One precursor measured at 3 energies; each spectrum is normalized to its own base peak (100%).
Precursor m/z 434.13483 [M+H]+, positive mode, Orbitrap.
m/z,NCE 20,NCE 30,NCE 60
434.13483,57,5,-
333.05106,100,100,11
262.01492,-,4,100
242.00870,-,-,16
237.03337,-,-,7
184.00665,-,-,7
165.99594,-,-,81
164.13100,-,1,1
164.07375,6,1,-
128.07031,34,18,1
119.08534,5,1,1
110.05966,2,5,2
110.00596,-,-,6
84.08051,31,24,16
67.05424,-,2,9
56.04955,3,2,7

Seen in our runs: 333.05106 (C13H12F3N2O3S+) tops the low-energy scan, 262.01492 (C10H7F3NO2S+) tops the high-energy scan.
- For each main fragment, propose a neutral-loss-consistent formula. 333.05106 C13H12F3N2O3S+; 262.01492 C10H7F3NO2S+; 128.07031 C6H10NO2+; 84.08051 C5H10N+
- Elemental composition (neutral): C18H22F3N3O4S
- Which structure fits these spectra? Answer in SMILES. CCn1c(=O)c2c(C)c(C(=O)N3CCC(O)CC3)sc2n(CCC(F)(F)F)c1=O
